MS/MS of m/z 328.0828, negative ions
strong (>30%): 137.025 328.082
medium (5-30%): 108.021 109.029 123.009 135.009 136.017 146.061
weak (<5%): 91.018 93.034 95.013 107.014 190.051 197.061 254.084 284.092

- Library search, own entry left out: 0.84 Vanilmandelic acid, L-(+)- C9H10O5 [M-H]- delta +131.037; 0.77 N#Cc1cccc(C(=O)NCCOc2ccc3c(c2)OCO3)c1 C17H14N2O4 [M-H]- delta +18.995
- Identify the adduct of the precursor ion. [M-H]-
- Formula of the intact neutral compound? C17H15NO6
- Compound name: 4-{[2-(1,3-dioxaindan-5-yloxy)ethyl]carbamoyl}benzoic acid
- Can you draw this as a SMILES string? O=C(O)c1ccc(C(=O)NCCOc2ccc3c(c2)OCO3)cc1
- Instrument: Bruker timsTOF Pro 2
- CE: stepped 20/40/60 eV
- Collision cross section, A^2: 188.1
